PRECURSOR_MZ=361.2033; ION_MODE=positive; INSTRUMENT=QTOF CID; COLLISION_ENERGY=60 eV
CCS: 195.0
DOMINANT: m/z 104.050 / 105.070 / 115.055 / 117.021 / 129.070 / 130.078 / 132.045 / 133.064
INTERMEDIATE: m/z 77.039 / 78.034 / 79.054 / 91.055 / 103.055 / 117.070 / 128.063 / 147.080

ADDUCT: [M+H]+
FORMULA: C22H24N4O
GROUPS: amide; benzene ring
SMILES: Cc1ccccc1C1CC(N(C(=O)c2ccc3c(c2)nnn3C)C2CC2)C1
